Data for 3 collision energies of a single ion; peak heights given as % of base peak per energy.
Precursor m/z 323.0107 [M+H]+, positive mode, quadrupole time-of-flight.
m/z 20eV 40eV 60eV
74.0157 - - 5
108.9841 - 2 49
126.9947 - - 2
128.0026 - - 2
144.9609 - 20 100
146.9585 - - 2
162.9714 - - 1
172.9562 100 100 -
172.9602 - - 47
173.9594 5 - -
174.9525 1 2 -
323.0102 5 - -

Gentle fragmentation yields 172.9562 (C7H3Cl2O+) as the main ion, while stronger fragmentation makes 144.9609 (C6H3Cl2+) the main ion.
Formula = C13H8Cl2N4O2
Smiles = O=C(Nc1nnc(-c2ccoc2)[nH]1)c1ccc(Cl)cc1Cl
